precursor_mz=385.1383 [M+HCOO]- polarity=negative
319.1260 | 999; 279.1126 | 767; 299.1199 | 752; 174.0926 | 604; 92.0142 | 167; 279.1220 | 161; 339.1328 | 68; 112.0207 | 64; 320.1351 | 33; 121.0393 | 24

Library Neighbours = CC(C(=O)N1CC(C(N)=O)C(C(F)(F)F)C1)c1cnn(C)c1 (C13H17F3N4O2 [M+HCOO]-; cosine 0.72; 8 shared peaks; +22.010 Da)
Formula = C17H19F3N2O2
Precursor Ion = C18H20F3N2O4-
Fragments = 319.1260 C17H17F2N2O2-; 299.1199 C17H16FN2O2-; 279.1126 C15H14F3N2-
Smiles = Cc1ccccc1C1(C(=O)N2CC(C(N)=O)C(C(F)(F)F)C2)CC1
Instrument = Bruker timsTOF Pro 2
Collision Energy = stepped 20/40/60 eV
Ccs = 181.1
